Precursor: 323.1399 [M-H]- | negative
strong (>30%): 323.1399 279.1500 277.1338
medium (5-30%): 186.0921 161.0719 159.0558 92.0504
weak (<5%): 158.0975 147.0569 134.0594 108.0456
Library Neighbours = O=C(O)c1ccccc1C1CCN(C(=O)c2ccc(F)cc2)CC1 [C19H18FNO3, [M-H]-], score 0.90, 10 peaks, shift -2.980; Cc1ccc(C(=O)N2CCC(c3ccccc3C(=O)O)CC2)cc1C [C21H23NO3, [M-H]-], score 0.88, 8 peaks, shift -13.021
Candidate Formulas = C19H20N2O3 (-0.7 ppm), C17H19F3N2O (+6.9 ppm), C9H18F6N6 (-7.8 ppm), C14H26FO5P (-9.3 ppm); 43 CHNOPSFCl formulas within 10 ppm
Formula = C19H20N2O3
Fragments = 279.1500 C18H19N2O-, 277.1338 C18H17N2O-, 186.0921 C12H12NO-
Smiles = Cc1ccc(C(=O)N2CCC(c3ccccc3C(=O)O)CC2)cn1
Instrument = Bruker timsTOF Pro 2
Collision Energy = 20/40/60 eV combined
Ccs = 264.9
